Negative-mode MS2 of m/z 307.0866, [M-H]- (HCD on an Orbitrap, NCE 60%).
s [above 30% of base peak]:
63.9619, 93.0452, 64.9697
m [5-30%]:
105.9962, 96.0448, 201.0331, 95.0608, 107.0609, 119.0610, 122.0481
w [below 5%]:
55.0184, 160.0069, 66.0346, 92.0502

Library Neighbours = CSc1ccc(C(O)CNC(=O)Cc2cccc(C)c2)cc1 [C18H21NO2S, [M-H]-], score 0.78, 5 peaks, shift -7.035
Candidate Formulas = C11H18F2N4S2 (-0.7 ppm), C9H20F3N2O2PS (+1.2 ppm), C13H16N4O3S (-1.4 ppm), C8H16F4N4O2S (+2.8 ppm), C15H17ClN2O3 (+3.6 ppm); 26 CHNOPSFCl formulas within 5 ppm
Formula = C13H16N4O3S
Smiles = o1nc(C)c(S(=O)(=O)NC2CN(c3ccccn3)C2)c1C
